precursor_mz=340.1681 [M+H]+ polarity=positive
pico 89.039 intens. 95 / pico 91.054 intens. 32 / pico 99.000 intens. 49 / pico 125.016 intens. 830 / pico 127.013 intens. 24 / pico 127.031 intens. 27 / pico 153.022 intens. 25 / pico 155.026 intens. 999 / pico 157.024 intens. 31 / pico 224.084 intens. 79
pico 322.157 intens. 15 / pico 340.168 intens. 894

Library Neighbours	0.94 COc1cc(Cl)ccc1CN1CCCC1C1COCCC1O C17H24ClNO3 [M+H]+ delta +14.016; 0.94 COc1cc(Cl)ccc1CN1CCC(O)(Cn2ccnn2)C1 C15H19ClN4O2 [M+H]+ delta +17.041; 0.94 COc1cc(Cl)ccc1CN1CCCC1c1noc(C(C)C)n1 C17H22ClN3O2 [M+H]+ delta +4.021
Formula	C18H26ClNO3
Precursor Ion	C18H27ClNO3+
Smiles	COc1cc(Cl)ccc1CN1CCCC1C1COCCC1(C)O
Instrument	Bruker timsTOF Pro 2
Collision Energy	20/40/60 eV combined
Ccs	176.0
